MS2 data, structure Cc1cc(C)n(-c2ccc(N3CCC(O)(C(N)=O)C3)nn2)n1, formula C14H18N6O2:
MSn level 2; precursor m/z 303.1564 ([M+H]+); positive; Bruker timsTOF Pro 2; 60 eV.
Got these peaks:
peak_mz,relative abundance,ion
79.030,0.39,C4H3N2+
97.077,0.24,C5H9N2+
132.061,0.29,
133.066,0.30,
134.073,0.31,C7H8N3+
146.081,0.29,
161.083,0.50,C8H9N4+
202.110,1.00,C10H12N5+
